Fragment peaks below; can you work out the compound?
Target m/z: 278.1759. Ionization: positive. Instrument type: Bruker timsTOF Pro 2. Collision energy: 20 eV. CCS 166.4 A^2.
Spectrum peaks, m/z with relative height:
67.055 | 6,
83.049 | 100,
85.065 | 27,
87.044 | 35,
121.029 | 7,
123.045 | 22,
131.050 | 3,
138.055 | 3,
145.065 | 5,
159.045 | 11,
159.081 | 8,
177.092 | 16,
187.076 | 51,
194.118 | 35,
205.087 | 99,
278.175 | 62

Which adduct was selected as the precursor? [M+H]+
Candidate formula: C16H23NO3
Which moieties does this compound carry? amide; benzene ring
Structure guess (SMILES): CCC(C)NC(=O)c1ccccc1OCC1CCCO1
Name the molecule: N-(butan-2-yl)-2-[(oxolan-2-yl)methoxy]benzamide
